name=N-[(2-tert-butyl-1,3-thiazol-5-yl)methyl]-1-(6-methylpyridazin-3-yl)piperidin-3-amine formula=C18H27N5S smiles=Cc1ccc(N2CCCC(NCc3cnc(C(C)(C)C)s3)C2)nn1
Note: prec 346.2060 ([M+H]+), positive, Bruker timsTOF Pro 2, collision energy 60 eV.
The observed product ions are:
# above 30% of base peak
137.043, 120.081, 96.081, 139.045
# 5-30%
148.087, 176.119, 77.039, 122.071, 93.070, 91.055, 154.069, 106.065, 79.055, 97.011, 103.055, 80.050
Collision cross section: 183.6
